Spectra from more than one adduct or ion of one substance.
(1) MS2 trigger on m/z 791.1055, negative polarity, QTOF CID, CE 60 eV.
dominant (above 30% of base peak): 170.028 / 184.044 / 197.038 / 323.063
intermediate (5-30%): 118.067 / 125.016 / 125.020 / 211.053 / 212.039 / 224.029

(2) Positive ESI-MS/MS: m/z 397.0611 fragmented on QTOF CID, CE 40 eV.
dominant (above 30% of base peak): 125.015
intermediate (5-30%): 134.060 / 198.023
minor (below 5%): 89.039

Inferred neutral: 396.0564 from 791.1055 as [2M-H]-, 396.0538 from 397.0611 as [M+H]+
1. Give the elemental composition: C17H17ClN2O5S
2. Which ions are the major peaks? from the [2M-H]- precursor, 212.039 C9H10NO3S-, 170.028 C7H8NO2S-, 125.016 C7H6Cl-, 118.067 C8H8N-
3. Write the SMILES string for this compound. CNS(=O)(=O)c1ccc(C(=O)N(CC(=O)O)Cc2ccc(Cl)cc2)cc1
